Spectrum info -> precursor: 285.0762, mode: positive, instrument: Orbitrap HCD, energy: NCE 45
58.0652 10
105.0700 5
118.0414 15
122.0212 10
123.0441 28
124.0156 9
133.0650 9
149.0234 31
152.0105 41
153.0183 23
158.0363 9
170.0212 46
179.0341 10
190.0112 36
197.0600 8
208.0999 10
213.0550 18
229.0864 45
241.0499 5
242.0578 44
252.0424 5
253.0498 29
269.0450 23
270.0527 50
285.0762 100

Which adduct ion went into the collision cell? [M+H]+. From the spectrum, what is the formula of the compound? C16H12O5. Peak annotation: 270.0527 C15H10O5+, 253.0498 C15H9O4+, 242.0578 C14H10O4+, 153.0183 C7H5O4+, 149.0234 C8H5O3+. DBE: 11. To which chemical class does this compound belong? Phenylpropanoids and polyketides > Isoflavonoids > O-methylated isoflavonoids. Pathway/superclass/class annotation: Shikimates and Phenylpropanoids / Isoflavonoids / Isoflavones. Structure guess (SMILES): COc1ccc(-c2coc3cc(O)cc(O)c3c2=O)cc1. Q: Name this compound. biochanin A. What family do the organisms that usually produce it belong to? Fabaceae.
